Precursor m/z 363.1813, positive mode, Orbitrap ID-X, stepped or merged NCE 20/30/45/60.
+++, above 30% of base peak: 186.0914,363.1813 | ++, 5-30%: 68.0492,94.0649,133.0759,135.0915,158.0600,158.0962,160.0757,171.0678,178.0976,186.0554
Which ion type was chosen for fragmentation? [M+H]+. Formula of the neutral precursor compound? C21H22N4O2. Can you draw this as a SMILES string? Cc1cc(C(=O)N2CCCC(c3nc4ccccc4o3)C2)nc(C2CC2)n1.
